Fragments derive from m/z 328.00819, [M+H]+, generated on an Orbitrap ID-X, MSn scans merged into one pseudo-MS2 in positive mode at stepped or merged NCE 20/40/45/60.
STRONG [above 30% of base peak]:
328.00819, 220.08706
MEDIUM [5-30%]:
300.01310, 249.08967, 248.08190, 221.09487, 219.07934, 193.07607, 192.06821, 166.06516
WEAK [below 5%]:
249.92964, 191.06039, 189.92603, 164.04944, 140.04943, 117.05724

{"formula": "C15H10BrN3O", "smiles": "O=C1Cc2c([nH]c3ccc(Br)cc23)-c2ncccc2N1", "name": "1-Azakenpaullone"}
